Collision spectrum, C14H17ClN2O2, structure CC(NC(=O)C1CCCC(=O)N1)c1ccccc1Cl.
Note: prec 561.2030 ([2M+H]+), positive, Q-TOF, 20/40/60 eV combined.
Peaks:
strong (>30%): 98.060 139.031 143.082 281.105
medium (5-30%): 103.054
CCS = 219.8
